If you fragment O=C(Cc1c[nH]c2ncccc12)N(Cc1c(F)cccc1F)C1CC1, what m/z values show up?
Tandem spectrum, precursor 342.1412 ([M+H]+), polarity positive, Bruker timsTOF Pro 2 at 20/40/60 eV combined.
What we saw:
**ABUNDANT [above 30% of base peak]** 342.1421 [C19H18F2N3O+],131.0609 [C8H7N2+]
**LESS ABUNDANT [5-30%]** 132.0685 [C8H8N2+],159.0568 [C9H7N2O+],127.0362 [C7H5F2+]
**LOW ABUNDANCE [below 5%]** 104.0501
Ion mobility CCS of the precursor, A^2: 181.6
